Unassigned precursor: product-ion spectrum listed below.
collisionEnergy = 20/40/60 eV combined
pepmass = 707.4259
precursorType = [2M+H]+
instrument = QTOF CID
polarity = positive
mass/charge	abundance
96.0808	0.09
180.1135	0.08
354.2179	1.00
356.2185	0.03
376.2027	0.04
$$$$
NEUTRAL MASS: 353.2103
PRECURSOR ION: C42H55N6O4+
FRAGMENTS: 354.2179 C21H28N3O2+, 180.1135 C9H14N3O+, 96.0808 C6H10N+
FORMULA: C21H27N3O2
RDBE: 10
GROUPS: amide, benzene ring, pyrrolidine
SMILES: Cc1nnc(C23CCC2CCN3C(=O)Cc2ccc(C(C)(C)C)cc2)o1
